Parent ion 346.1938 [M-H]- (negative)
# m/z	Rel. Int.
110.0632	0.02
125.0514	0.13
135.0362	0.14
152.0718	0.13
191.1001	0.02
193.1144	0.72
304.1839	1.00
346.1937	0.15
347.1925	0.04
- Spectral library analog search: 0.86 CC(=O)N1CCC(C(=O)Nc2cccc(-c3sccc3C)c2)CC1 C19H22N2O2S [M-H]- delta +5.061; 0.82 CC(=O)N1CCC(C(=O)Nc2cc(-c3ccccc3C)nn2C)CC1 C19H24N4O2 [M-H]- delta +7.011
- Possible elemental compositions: C19H26FN3O2 (+0.5 ppm), C21H30ClNO (-1.5 ppm), C14H29N5O3S (+5.7 ppm), C13H28F3N3O4 (-6.1 ppm); 26 CHNOPSFCl formulas within 10 ppm
- Assigned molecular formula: C19H26FN3O2
- Fragment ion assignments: 304.1839 C17H23FN3O-, 193.1144 C11H14FN2-, 135.0362 C7H4FN2-
- Neutral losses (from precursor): C2H2O (ketene) to 304.1839
- Functional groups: amide, aniline nitrogen, benzene ring, piperidine, aryl fluoride
- Molecular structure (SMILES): CC(=O)N1CCC(C(=O)Nc2cc(F)ccc2N2CCCCC2)CC1
- Instrument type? Bruker timsTOF Pro 2
- CE: 40 eV
- Collision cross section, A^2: 186.6
